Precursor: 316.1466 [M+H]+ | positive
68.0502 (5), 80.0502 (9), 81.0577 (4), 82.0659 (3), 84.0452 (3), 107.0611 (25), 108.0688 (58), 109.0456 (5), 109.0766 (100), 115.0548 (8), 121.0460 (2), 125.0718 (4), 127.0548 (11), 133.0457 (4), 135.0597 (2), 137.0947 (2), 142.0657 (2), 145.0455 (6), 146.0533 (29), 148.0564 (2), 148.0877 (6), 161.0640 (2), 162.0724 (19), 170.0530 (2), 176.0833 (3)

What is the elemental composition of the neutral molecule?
C17H18FN3O2
Calculate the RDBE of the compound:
10
SMILES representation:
Cc1nc(C)cc(C(=O)N2CC(O)CC2c2ccc(F)cc2)n1
MS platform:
Bruker timsTOF Pro 2
Which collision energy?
60 eV
CCS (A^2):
171.8
